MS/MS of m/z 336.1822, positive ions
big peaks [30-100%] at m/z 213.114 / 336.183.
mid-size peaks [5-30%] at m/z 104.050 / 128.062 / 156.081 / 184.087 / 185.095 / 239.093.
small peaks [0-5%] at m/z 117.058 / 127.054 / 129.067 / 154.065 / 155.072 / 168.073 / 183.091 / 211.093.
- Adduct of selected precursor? [M+H]+
- Which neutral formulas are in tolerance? C11H23ClFN9 (+0.1 ppm), C19H21N5O (+0.9 ppm), C19H29NS2 (+2.3 ppm), C10H24F3N5O4 (-9.3 ppm); 29 CHNOPSFCl formulas within 10 ppm
- Formula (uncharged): C19H21N5O
- Structure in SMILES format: O=C(NC1CC=CCC1)N1CCc2nnc(-c3ccncc3)cc2C1
- Instrument: Bruker timsTOF Pro 2
- Which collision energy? 20/40/60 eV combined
- CCS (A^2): 196.5
